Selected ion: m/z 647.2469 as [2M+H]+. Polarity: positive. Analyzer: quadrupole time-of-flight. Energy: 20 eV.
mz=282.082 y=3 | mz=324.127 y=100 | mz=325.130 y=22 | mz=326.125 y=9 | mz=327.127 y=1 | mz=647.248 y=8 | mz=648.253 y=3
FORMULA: C16H21NO4S
FRAGMENTS: 324.127 C16H22NO4S+
RDBE: 7
